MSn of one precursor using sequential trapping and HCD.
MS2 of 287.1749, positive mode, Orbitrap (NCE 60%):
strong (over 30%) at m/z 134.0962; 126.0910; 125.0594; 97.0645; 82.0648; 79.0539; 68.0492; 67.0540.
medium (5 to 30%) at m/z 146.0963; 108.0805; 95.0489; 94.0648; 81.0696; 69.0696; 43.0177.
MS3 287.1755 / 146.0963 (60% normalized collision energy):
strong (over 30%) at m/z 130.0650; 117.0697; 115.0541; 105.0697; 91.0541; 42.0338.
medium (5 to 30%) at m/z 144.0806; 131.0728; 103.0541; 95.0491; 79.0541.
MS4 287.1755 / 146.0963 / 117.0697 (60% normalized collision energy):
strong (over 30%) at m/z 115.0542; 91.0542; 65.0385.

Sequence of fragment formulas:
C17H23N2O2+, minus C7H11NO2 gives C10H12N+, minus CH3N gives C9H9+
1. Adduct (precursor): [M+H]+
2. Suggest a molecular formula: C17H22N2O2
3. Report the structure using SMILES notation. O=C(N1CCc2ccccc2C1)C12CNCC1CCOC2
